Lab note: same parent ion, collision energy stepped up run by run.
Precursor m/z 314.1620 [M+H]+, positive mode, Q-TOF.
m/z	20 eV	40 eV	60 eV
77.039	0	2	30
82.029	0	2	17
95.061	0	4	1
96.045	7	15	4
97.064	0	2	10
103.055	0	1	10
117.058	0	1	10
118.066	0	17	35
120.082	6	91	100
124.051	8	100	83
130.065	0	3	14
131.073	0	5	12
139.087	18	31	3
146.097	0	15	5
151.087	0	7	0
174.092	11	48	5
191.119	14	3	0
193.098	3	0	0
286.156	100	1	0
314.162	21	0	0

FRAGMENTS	191.119 C11H15N2O+; 174.092 C11H12NO+; 146.097 C10H12N+; 139.087 C7H11N2O+; 131.073 C9H9N+; 130.065 C9H8N+; 124.051 C5H6N3O+; 120.082 C8H10N+
FORMULA	C16H19N5O2
SMILES	C1(C)CC(NC(=O)Cc2cnnn2C)C(=O)N1c1ccccc1
